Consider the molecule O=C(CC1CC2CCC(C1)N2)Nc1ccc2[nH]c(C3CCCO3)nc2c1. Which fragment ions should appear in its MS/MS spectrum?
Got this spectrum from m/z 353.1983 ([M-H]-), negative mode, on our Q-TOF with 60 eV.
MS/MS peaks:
131.0477  41
145.0643  279
146.0719  122
157.0651  239
171.0806  690
172.0872  530
183.0799  60
184.0518  40
184.0874  42
198.0669  47
201.0913  1000
228.0779  64
267.1254  44
295.1560  54
297.1363  79
297.1730  43
311.1521  57
323.1888  320
325.1664  69
353.1986  297
CCS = 192.0
